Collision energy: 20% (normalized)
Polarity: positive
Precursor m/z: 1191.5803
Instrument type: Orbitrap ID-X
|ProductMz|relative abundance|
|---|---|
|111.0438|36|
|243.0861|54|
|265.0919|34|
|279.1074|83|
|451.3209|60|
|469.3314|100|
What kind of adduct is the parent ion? [M+H-H2O]+. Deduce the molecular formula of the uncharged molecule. C57H92O27. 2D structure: CC1OC(OC2C(OC(=O)C34CCC(C)(C)CC3C3=CCC5C6(C)CC(O)C(OC7OC(CO)C(O)C(O)C7O)C(C)(CO)C6C(O)CC5(C)C3(C)CC4)OCC(O)C2O)C(O)C(O)C1OC1OCC(O)C(OC2OCC(O)(CO)C2O)C1O. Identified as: Butyroside A. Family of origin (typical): Sapotaceae.
